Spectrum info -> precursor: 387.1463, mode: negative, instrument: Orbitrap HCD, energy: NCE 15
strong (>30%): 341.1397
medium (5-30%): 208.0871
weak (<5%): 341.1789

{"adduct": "[M+HCOO]-", "formula": "C21H18N4O", "fragments": "341.1397 C21H17N4O-, 208.0871 C13H10N3-", "neutral_losses": "CH2O2 (formic acid from the adduct) to 341.1397", "name": "1-BENZYL-3-{2-PHENYLIMIDAZO[1,2-A]PYRIDIN-3-YL}UREA", "smiles": "O=C(NCc1ccccc1)Nc1c(-c2ccccc2)nc2ccccn12"}
